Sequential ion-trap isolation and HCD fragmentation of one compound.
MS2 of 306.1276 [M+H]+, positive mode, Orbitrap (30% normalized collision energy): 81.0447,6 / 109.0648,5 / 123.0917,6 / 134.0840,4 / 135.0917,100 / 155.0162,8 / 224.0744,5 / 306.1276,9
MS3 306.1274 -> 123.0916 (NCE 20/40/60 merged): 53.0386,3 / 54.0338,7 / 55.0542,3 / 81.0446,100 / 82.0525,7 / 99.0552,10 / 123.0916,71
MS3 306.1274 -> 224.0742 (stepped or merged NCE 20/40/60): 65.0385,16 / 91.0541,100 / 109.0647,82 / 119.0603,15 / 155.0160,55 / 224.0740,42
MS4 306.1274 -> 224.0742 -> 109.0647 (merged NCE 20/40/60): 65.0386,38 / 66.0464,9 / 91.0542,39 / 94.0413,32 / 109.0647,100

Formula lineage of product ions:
C15H20N3O2S+ -(C8H9NO2S)-> C7H11N2+
C15H20N3O2S+ -(C4H6N2)-> C11H14NO2S+
Q: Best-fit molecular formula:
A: C15H19N3O2S
Q: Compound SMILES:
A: Cc1cccc(S(=O)(=O)N2CCCCC2c2ccn[nH]2)c1
